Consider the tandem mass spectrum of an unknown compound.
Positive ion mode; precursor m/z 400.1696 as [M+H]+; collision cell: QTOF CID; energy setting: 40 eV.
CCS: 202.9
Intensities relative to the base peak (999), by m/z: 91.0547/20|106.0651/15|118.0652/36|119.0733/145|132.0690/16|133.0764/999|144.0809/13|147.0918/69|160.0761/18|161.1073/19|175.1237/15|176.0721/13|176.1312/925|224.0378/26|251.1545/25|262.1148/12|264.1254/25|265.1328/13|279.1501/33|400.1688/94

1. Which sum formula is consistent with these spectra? C21H25N3O3S
2. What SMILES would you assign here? CCCN1Cc2cccc(NS(=O)(=O)c3ccc4c(c3)C(C)(C)C(=O)N4)c2C1
